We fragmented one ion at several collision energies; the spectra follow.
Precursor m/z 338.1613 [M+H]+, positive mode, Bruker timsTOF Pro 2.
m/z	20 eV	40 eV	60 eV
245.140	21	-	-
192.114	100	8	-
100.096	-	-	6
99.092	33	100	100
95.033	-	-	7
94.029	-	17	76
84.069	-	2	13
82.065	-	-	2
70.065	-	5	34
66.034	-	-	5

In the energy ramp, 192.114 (C10H14N3O+) starts as the base peak and 99.092 (C5H11N2+) ends as it.
What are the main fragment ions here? 245.140 C13H17N4O+, 192.114 C10H14N3O+, 99.092 C5H11N2+, 94.029 C5H4NO+, 84.069 C4H8N2+, 70.065 C4H8N+. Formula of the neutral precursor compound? C18H19N5O2. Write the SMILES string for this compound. O=C(c1ccc[nH]1)N1CCN(Cc2nc(-c3ccccc3)no2)CC1.
